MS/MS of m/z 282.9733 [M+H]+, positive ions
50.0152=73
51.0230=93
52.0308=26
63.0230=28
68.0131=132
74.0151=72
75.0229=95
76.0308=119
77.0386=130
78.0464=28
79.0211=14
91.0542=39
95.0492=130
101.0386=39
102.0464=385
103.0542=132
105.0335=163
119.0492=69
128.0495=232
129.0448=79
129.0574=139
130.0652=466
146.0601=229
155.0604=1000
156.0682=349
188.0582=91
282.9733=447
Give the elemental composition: C10H7IN2. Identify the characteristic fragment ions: 77.0386 = phenyl. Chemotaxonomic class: Organoheterocyclic compounds > Diazines > Pyrimidines and pyrimidine derivatives. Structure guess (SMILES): n1cnc(I)cc1-c1ccccc1. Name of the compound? 4-iodo-6-phenylpyrimidine. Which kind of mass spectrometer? Orbitrap ID-X, MSn scans merged into one pseudo-MS2. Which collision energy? NCE 20/40/45/60 merged.
